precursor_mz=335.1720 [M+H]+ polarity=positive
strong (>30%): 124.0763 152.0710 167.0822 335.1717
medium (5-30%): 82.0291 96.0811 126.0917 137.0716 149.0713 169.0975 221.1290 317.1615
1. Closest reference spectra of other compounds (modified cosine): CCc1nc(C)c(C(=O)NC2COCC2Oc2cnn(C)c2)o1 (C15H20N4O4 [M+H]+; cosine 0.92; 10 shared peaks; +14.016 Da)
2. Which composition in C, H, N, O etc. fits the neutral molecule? C16H22N4O4
3. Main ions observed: 167.0822 C8H11N2O2+, 152.0710 C8H10NO2+, 137.0716 C7H9N2O+, 124.0763 C7H10NO+, 96.0811 C6H10N+
4. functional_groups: amide, pyrazole
5. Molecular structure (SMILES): Cc1nc(C(C)C)oc1C(=O)NC1COCC1Oc1cnn(C)c1
6. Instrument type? Bruker timsTOF Pro 2
7. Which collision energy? stepped 20/40/60 eV
8. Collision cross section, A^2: 181.1
